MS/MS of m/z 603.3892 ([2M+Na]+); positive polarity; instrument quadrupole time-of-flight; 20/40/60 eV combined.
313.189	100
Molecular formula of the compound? C17H26N2O2
